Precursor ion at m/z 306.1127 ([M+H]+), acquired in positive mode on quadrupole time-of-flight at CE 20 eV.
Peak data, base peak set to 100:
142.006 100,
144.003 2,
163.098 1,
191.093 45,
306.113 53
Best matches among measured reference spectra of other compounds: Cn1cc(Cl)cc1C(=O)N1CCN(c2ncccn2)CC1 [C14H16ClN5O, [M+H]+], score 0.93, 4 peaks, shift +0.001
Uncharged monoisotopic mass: 305.1043
Formula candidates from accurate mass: C17H17F2NS (+1.5 ppm), C14H16ClN5O (+3.6 ppm), C9H16FN7O2S (-5.2 ppm), C10H22Cl2FN3O2 (-6.2 ppm), C17H14F3NO (+8.8 ppm); 44 CHNOPSFCl formulas within 10 ppm
Neutral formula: C14H16ClN5O
Structure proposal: Cn1cc(Cl)cc1C(=O)N1CCN(c2cccnn2)CC1
Give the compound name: 3-[4-(4-chloro-1-methyl-1H-pyrrole-2-carbonyl)piperazin-1-yl]pyridazine
